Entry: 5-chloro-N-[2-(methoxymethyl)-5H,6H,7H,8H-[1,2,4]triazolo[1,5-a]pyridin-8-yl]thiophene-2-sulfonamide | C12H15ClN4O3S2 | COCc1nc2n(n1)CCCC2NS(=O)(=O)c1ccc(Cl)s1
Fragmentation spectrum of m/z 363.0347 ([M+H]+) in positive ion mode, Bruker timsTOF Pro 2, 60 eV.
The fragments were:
68.050 13
82.040 9
83.048 47
96.057 16
97.064 9
121.052 11
149.083 38
150.091 100
